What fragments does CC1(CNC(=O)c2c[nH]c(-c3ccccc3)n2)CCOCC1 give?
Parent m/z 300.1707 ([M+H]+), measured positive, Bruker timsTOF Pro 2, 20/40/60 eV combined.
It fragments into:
300.1717,85 C17H22N3O2+;200.0826,3 C11H10N3O+;171.0564,100 C10H7N2O+;170.0721,4 C10H8N3+;143.0610,10 C9H7N2+;130.1231,3 C7H16NO+;
128.0501,3 C9H6N+;116.0498,34
